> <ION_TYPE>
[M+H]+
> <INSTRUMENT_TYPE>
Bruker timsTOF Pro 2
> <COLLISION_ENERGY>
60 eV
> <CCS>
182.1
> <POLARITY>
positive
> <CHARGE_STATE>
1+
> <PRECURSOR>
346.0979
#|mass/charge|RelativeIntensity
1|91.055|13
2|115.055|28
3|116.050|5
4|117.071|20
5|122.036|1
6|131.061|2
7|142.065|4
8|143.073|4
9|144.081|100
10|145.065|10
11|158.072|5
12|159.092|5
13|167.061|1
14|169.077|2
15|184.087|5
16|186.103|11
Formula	C15H15N5O3S
Smiles	Cc1nc(CS(=O)(=O)c2nc(-c3ccc4c(c3)CCC4)n[nH]2)no1
Name	3-({[3-(2,3-dihydro-1H-inden-5-yl)-1H-1,2,4-triazol-5-yl]sulfonyl}methyl)-5-methyl-1,2,4-oxadiazole
